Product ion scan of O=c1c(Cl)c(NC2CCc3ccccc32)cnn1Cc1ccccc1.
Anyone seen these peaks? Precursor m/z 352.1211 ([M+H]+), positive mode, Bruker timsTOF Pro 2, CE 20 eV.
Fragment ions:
strong (>30%): 236.0593 352.1215
medium (5-30%): 91.0543 117.0704
